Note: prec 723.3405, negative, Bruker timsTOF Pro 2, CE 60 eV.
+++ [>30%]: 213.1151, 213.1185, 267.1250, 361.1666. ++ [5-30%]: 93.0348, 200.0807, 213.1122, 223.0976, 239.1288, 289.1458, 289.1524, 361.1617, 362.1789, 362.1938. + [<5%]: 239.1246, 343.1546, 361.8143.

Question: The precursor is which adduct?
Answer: [2M-H]-
Question: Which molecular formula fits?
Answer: C21H22N4O2
Question: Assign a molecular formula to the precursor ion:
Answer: C42H43N8O4-
Question: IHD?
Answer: 13
Question: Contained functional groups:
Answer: amide, benzene ring
Question: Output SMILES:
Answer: Cc1ccc(NC(=O)C(C)Oc2ccccc2)c(-c2nc(C3CC3)n[nH]2)c1
